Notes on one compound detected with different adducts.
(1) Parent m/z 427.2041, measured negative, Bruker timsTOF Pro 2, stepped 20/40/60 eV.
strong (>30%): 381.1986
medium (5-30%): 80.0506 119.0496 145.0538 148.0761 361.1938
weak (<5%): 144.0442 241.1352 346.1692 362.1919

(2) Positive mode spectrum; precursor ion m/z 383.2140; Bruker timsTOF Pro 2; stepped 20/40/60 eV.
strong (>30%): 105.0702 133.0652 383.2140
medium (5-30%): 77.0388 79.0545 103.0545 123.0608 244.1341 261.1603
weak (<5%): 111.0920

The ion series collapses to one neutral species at 382.2059 from 427.2041 as [M+HCOO]-; 382.2067 from 383.2140 as [M+H]+.
Q: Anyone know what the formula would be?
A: C23H27FN2O2
Q: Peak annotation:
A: from the [M+H]+ precursor, 261.1603 C15H21N2O2+; 244.1341 C15H18NO2+; 133.0652 C9H9O+; 123.0608 C8H8F+; 105.0702 C8H9+
Q: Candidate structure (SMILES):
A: Cc1cc(C)cc(C(=O)N2CCCC(C(=O)NC(C)c3ccccc3F)C2)c1
